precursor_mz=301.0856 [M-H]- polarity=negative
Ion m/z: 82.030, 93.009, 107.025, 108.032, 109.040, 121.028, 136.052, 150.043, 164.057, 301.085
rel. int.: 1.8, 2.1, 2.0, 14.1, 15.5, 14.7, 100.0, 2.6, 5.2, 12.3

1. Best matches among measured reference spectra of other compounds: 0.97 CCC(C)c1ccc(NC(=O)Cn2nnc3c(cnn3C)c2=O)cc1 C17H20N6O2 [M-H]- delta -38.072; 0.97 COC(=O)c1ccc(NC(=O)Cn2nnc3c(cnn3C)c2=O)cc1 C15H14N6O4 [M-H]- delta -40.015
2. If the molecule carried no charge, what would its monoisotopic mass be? 302.0928
3. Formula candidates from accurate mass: C13H11FN6O2 (+0.4 ppm), C11H16FN4O3P (-5.1 ppm), C11H10F4N6 (+8.5 ppm); 54 CHNOPSFCl formulas within 10 ppm
4. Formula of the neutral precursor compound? C13H11FN6O2
5. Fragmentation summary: 164.057 C6H6N5O-
6. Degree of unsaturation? 11
7. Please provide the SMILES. Cn1ncc2c(=O)n(CC(=O)Nc3cccc(F)c3)nnc21
8. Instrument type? Bruker timsTOF Pro 2
9. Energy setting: 20 eV
10. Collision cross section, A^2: 181.4
